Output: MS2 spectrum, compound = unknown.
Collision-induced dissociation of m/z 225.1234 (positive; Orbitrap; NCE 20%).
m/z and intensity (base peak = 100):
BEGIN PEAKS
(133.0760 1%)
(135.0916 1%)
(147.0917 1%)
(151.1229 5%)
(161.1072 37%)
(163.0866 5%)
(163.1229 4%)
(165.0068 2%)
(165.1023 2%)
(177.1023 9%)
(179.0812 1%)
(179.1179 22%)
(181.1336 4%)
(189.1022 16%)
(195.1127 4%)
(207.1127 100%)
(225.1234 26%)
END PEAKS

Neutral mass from [M+H]+: 225.1234 - 1.0073 = 224.1161 Da.
Neutral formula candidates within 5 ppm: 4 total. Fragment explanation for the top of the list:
C11H16N2O3 +0.1 ppm, 92%
C9H18F2N2S +1.1 ppm, 0%
C6H17ClN6O +4.0 ppm, 0%
C8H17FN2O4 -5.0 ppm, 0%
Annotation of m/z 207.1127 as C11H15N2O2+ requires C11H16N2O3; C9H18F2N2S cannot supply it.
Note: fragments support C11H16N2O3 best. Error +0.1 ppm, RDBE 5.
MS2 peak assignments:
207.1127 C11H15N2O2+, loss of water (H2O)
189.1022 C11H13N2O+, loss of two waters (H4O2)
179.1179 C10H15N2O+, loss of formic acid (or H2O + CO) (CH2O2)
177.1023 C10H13N2O+, loss of CH4O2
161.1072 C10H13N2+, loss of CH4O3
Fragment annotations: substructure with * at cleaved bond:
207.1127 *C(=O)c1cn(CC)nc1C1CCOCC1
179.1179 *c1cn(CC)nc1C1CCOCC1
177.1023 *c1cn(CC)nc1C1CCOCC1
Result: 1-ethyl-3-(oxan-4-yl)-1H-pyrazole-4-carboxylic acid | C11H16N2O3 | CCn1cc(C(=O)O)c(C2CCOCC2)n1
